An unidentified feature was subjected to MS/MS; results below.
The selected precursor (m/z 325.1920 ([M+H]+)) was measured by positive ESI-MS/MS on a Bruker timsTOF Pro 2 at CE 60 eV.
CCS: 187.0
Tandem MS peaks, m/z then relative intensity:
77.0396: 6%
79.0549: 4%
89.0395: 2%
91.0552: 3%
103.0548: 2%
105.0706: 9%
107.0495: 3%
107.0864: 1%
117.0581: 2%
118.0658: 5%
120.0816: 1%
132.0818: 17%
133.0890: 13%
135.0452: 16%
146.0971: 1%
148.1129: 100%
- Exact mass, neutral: 324.1838
- Deduce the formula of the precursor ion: C20H25N2O2+
- Main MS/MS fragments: 148.1129 C10H14N+; 135.0452 C8H7O2+; 133.0890 C9H11N+; 132.0818 C9H10N+; 105.0706 C8H9+
- Fragment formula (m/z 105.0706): C8H9+
- Which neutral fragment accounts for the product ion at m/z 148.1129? C10H11NO2
- Which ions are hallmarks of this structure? 91.0552 = benzyl/tropylium, 77.0396 = phenyl
- Which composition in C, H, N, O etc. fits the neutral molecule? C20H24N2O2
- So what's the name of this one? 3-{[4-(2,3-dimethylphenyl)piperazin-1-yl]methyl}benzoic acid
- Propose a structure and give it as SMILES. Cc1cccc(N2CCN(Cc3cccc(C(=O)O)c3)CC2)c1C
